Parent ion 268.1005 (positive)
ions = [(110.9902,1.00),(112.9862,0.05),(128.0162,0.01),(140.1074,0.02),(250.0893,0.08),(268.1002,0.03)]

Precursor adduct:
[M+H]+
Assigned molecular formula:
C13H17NO3S
SMILES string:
O=C(O)CC1CCCCC1NC(=O)c1cccs1
Name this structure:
2-[(1S,2S)-2-(thiophene-2-amido)cyclohexyl]acetic acid
Instrument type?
Bruker timsTOF Pro 2
Energy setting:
20 eV
Collision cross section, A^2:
156.9
